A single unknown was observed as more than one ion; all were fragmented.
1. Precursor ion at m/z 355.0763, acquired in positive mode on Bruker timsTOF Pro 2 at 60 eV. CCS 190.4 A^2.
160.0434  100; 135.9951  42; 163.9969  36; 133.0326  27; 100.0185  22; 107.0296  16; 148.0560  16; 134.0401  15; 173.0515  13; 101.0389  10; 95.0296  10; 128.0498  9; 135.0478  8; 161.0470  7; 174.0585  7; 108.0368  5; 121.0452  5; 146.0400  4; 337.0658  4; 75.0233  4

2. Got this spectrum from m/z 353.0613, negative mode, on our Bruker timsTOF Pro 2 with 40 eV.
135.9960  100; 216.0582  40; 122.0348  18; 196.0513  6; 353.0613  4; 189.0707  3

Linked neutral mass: 354.0690 from 355.0763 as [M+H]+, 354.0686 from 353.0613 as [M-H]-
Question: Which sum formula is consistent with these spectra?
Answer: C18H12ClFN4O
Question: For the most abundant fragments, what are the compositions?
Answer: from the [M+H]+ precursor, 173.0515 C10H6FN2+; 160.0434 C9H5FN2+; 135.9951 C7H3ClN+; 100.0185 C7H2N+; 95.0296 C6H4F+
Question: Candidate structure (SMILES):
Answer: Cc1cc(NC(=O)c2ccc(C#N)c(Cl)c2)nn1-c1cccc(F)c1
